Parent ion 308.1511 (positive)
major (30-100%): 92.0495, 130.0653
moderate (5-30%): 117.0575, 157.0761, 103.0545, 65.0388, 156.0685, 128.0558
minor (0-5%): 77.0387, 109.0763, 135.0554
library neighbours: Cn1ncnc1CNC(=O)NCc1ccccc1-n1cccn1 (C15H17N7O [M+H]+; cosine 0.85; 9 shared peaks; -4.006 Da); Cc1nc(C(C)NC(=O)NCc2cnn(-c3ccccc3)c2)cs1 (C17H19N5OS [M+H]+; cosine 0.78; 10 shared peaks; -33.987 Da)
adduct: [M+H]+
candidate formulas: C17H17N5O (+1.7 ppm), C9H18F5N5O (+2.2 ppm), C8H20F3N5O4 (-9.5 ppm); 24 CHNOPSFCl formulas within 10 ppm
formula: C17H17N5O
smiles: O=C(NCc1ccccn1)NCc1ccccc1-n1cccn1
instrument: Bruker timsTOF Pro 2
collision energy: 60 eV
ccs: 169.4
